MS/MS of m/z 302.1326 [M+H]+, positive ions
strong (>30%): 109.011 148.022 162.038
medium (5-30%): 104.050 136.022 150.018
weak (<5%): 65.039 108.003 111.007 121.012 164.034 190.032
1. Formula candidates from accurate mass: C10H18F3N3O4 (+1.3 ppm), C16H19N3OS (+1.5 ppm), C14H21FNO3P (+3.4 ppm), C13H17F6N (-4.0 ppm), C8H18ClF2N7O (+7.9 ppm); 33 CHNOPSFCl formulas within 10 ppm
2. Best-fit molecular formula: C16H19N3OS
3. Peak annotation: 190.032 C10H8NOS+; 162.038 C9H8NS+; 148.022 C8H6NS+; 136.022 C7H6NS+
4. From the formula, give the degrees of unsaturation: 9
5. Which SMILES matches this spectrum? CC(C)N(CCC#N)C(=O)CCc1nc2ccccc2s1
6. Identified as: 3-(1,3-benzothiazol-2-yl)-N-(2-cyanoethyl)-N-(propan-2-yl)propanamide
7. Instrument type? Bruker timsTOF Pro 2
8. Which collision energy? 60 eV
9. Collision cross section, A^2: 166.4
